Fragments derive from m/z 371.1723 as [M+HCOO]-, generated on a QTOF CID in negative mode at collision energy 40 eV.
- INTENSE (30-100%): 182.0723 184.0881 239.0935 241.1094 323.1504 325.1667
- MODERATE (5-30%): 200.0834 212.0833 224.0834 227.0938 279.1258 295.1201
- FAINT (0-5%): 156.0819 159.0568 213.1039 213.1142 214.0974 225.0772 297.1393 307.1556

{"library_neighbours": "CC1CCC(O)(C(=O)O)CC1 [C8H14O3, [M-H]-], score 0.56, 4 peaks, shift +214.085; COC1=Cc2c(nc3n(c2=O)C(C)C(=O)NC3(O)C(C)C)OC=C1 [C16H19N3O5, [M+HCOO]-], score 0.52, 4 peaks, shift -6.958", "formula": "C18H22N4O2", "neutral_losses": "CH2O2 (formic acid from the adduct) to 325.1667", "smiles": "Cc1ccc(Nc2cccc(C(=O)NCC(O)C3CCC3)c2)nn1", "name": "N-(2-cyclobutyl-2-hydroxyethyl)-3-[(6-methylpyridazin-3-yl)amino]benzamide"}
